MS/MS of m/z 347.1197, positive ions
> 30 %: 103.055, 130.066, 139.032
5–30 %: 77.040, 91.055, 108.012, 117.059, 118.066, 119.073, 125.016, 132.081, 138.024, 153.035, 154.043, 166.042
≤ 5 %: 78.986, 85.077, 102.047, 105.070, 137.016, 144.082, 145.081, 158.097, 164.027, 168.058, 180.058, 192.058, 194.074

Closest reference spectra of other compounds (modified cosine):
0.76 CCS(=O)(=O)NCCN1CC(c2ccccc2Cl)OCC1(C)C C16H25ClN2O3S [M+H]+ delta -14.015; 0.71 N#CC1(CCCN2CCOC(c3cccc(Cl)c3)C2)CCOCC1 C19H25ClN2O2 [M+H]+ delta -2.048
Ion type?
[M+H]+
Which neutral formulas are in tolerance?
C15H23ClN2O3S (+1.8 ppm), C21H15FN2O2 (+1.9 ppm), C10H23N2O9P (-4.9 ppm); 92 CHNOPSFCl formulas within 10 ppm
Give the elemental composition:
C15H23ClN2O3S
Any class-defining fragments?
91.055 = benzyl/tropylium, 77.040 = phenyl
What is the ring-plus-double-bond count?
5
Exam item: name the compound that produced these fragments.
N-{3-[2-(2-chlorophenyl)-5-methylmorpholin-4-yl]propyl}methanesulfonamide
2D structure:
CC1COC(c2ccccc2Cl)CN1CCCNS(C)(=O)=O
Instrument:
Bruker timsTOF Pro 2
Which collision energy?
60 eV
Collision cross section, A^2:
173.7
